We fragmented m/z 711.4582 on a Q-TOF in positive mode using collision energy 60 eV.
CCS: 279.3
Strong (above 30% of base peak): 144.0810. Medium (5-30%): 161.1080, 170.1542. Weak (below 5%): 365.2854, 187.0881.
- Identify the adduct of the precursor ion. [2M+H]+
- what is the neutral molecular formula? C21H29N3O2
- Assigned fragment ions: 170.1542 C10H20NO+; 161.1080 C10H13N2+; 144.0810 C10H10N+
- Substructures: urea, benzene ring, indole
- Tentative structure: O=C(NCCc1cccc2[nH]ccc12)NC1CCC2(CCOCC2)CC1
